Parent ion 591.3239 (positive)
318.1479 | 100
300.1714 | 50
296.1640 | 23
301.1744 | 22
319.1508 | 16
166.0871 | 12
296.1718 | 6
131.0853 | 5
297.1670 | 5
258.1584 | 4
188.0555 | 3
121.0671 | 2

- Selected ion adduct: [2M+H]+
- Neutral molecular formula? C19H21NO2
- Fragmentation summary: 296.1640 C19H22NO2+; 166.0871 C9H12NO2+; 131.0853 C10H11+
- Please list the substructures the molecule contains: amide, methoxy, benzene ring
- Predicted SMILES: c1c(CC(=O)NC2CCCc3ccccc32)cccc1OC
- Instrument: Bruker timsTOF Pro 2
- Which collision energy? stepped 20/40/60 eV
- Collision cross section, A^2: 243.4
